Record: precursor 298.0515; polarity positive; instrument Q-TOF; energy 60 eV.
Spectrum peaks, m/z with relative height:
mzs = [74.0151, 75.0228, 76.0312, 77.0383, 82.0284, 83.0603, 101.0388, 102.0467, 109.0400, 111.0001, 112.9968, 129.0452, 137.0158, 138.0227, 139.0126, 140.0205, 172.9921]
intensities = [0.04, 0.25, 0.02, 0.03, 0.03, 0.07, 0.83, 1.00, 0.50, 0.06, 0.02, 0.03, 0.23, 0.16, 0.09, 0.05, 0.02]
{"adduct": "[M+H]+", "formula": "C13H13Cl2N3O", "smiles": "CC(NC(=O)c1cnn(C)c1)c1ccc(Cl)c(Cl)c1"}
